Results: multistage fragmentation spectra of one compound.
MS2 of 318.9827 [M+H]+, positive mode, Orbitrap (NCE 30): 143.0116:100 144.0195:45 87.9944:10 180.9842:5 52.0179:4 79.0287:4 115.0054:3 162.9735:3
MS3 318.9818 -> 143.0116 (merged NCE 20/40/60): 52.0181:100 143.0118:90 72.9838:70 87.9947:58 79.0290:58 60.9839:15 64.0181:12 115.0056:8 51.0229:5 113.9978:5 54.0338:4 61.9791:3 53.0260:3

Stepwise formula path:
C10H9Cl2N4O2S+ -(C6H5ClO2S)-> C4H4ClN4+
{"formula": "C10H8Cl2N4O2S", "smiles": "O=S(=O)(NNc1ccc(Cl)nn1)c1ccc(Cl)cc1"}
